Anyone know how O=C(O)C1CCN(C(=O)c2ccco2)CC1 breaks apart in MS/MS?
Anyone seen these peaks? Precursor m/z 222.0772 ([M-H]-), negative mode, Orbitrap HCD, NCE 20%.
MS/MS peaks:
above 30% of base peak: 222.0763 [C11H12NO4-]; 178.0866 [C10H12NO2-]
below 5%: 67.0185 [C4H3O-]; 118.0293 [C7H4NO-]
